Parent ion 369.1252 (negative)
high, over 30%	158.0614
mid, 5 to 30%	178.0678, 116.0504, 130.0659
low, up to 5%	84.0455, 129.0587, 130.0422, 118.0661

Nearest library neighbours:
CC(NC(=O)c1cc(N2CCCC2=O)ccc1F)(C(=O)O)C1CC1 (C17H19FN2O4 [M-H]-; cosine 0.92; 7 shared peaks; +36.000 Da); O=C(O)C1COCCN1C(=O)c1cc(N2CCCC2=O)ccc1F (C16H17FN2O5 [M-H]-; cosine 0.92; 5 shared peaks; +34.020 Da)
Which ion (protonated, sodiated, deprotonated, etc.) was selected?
[M-H]-
Candidate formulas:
C20H19FN2O4 (-1.1 ppm), C14H27ClN2O5S (-1.2 ppm), C14H20FN6O3P (+1.7 ppm), C10H22F4N4O4S (+7.3 ppm), C21H17F3N2O (+8.6 ppm); 106 CHNOPSFCl formulas within 10 ppm
Provide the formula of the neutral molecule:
C20H19FN2O4
Inferred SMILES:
O=C(NC(Cc1ccccc1)C(=O)O)c1cc(N2CCCC2=O)ccc1F
Name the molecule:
(2S)-2-{[2-fluoro-5-(2-oxopyrrolidin-1-yl)phenyl]formamido}-3-phenylpropanoic acid
Instrument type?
Bruker timsTOF Pro 2
Energy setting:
60 eV
CCS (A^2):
190.1
